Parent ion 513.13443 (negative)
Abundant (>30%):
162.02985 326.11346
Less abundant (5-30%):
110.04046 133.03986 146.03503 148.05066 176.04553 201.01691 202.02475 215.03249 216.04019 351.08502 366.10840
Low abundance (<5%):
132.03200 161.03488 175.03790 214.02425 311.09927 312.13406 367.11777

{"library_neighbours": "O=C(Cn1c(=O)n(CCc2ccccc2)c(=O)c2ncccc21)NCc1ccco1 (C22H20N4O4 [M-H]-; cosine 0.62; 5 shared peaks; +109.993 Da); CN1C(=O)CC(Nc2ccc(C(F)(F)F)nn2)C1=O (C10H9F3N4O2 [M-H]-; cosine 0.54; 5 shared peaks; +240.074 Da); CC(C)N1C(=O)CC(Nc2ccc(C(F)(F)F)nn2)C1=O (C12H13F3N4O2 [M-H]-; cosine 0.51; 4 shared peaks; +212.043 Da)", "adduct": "[M+Cl]-", "formula": "C25H23FN4O5", "fragments": "366.10840 C19H16N3O5-, 326.11346 C17H16N3O4-, 161.03488 C8H5N2O2-, 110.04046 C6H5FN-", "smiles": "COc1ccc(CCn2c(=O)c3ncccc3n(CC(=O)Nc3ccc(F)cc3)c2=O)cc1OC", "instrument": "Orbitrap ID-X", "collision_energy": "NCE 60"}
